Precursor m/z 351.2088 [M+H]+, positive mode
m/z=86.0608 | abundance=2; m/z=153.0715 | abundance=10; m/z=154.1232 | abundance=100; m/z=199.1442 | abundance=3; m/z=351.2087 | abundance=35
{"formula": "C19H27FN2O3", "precursor_ion": "C19H28FN2O3+", "fragments": "199.1442 C10H19N2O2+, 154.1232 C9H16NO+, 153.0715 C9H10FO+", "smiles": "COc1cccc(F)c1C(C)NC(=O)C1COCCN1CC1CCC1", "instrument": "Bruker timsTOF Pro 2", "collision_energy": "20 eV", "ccs": "184.8"}
